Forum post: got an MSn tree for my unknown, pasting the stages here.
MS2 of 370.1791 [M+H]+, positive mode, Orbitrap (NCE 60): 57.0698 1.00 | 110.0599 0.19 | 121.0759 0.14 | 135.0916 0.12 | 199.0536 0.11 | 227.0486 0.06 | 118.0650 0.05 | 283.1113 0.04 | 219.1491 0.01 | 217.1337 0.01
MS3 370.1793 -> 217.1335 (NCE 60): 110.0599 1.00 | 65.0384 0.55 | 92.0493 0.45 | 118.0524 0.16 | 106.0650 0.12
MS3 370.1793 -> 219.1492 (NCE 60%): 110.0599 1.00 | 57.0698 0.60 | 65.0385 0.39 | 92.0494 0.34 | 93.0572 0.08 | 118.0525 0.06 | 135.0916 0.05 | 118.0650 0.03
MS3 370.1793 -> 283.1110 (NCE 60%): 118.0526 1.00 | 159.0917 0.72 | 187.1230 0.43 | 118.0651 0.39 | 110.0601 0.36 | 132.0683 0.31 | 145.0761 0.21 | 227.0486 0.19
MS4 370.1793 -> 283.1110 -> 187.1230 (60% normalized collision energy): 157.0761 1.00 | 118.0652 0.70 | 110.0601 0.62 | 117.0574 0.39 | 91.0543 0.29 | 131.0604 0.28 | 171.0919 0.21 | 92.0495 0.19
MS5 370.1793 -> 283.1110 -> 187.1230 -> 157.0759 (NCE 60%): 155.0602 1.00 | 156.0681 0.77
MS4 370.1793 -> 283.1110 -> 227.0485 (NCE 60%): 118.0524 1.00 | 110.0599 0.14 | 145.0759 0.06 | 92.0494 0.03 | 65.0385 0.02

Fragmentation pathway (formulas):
C17H28N3O4S+ -(C4H11NO3S)-> C13H17N2O+
C17H28N3O4S+ -(C4H9NO3S)-> C13H19N2O+
C17H28N3O4S+ -(C4H9NO)-> C13H19N2O3S+ -(CH4O3S)-> C12H15N2+ -(C2H6)-> C10H9N2+
C17H28N3O4S+ -(C4H9NO)-> C13H19N2O3S+ -(C4H8)-> C9H11N2O3S+
FORMULA: C17H27N3O4S
SMILES: O1CCN(S(=O)(=O)CCN(Cc2ccccn2)C(=O)C(C)(C)C)CC1
